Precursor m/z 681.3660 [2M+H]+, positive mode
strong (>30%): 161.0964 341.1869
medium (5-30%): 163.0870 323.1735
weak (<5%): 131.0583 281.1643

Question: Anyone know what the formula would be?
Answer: C20H24N2O3
Question: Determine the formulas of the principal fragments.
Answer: 341.1869 C20H25N2O3+; 323.1735 C20H23N2O2+; 281.1643 C18H21N2O+; 163.0870 C9H11N2O+; 161.0964 C11H13O+
Question: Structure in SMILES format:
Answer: COCC(=O)Nc1ccccc1NC(=O)c1ccc(C(C)(C)C)cc1
Question: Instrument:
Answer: Bruker timsTOF Pro 2
Question: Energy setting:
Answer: 40 eV
Question: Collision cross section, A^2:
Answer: 270.8
